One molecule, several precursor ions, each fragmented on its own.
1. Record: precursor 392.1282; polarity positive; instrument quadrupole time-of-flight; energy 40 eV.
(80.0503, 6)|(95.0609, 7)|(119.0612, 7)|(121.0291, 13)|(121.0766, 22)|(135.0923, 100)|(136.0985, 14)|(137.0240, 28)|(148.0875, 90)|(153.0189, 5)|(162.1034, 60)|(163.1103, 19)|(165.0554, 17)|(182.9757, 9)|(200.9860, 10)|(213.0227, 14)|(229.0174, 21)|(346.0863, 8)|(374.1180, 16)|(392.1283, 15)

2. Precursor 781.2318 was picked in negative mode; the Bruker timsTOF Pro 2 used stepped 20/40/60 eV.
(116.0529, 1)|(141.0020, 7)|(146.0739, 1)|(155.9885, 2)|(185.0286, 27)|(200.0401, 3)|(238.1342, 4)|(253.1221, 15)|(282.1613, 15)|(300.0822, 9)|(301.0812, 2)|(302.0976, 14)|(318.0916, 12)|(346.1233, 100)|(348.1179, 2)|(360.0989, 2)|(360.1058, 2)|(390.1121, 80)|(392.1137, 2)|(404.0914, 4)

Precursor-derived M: 391.1209 from 392.1282 as [M+H]+; 391.1195 from 781.2318 as [2M-H]-.
formula: C18H21N3O5S
fragments: from the [2M-H]- precursor, 346.1233 C17H20N3O3S-, 318.0916 C15H16N3O3S-, 141.0020 C6H5O2S-
smiles: CCOc1ccc(S(=O)(=O)N2CC=C(c3ccnn3C)CC2)cc1C(=O)O
